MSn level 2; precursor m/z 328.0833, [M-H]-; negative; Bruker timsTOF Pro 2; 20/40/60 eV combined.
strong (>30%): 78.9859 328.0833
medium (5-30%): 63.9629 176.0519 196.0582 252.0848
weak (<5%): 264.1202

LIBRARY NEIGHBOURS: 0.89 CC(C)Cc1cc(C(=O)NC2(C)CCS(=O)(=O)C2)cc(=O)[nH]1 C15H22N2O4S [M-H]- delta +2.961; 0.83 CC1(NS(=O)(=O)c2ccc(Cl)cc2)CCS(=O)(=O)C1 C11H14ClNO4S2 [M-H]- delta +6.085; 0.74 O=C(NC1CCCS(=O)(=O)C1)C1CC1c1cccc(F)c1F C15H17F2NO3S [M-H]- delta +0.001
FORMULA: C15H17F2NO3S
FRAGMENTS: 196.0582 C10H8F2NO-, 176.0519 C10H7FNO-, 78.9859 CH3O2S-, 63.9629 O2S-
SMILES: CC1(NC(=O)C2CC2c2cccc(F)c2F)CCS(=O)(=O)C1
